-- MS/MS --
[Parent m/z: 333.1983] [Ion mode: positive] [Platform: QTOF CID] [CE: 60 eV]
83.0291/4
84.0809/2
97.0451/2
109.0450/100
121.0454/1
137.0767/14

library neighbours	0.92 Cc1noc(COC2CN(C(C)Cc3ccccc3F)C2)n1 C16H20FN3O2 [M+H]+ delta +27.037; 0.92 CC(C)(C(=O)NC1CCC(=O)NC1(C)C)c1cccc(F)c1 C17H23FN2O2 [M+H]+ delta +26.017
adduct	[M+H]+
formula	C19H25FN2O2
precursor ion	C19H26FN2O2+
diagnostic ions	109.0450 = fluorobenzyl, 84.0809 = tetrahydropyridinium (piperidine type)
groups	amide, benzene ring, piperidine, aryl fluoride
smiles	CC(C)(C(=O)N1CCC(NC(=O)C2CC2)CC1)c1cccc(F)c1
